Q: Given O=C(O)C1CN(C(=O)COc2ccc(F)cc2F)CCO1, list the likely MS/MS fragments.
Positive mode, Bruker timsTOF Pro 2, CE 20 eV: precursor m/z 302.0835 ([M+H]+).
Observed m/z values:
strong (>30%): 127.0637 [C6H9NO2+] 256.0781 [C12H12F2NO3+] 302.0839 [C13H14F2NO5+]
medium (5-30%): 86.0605 [C4H8NO+] 143.0312 [C7H5F2O+] 144.0660 [C6H10NO3+] 173.0689 [C7H11NO4+] 228.0836 [C11H12F2NO2+]
Ion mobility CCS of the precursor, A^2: 161.9
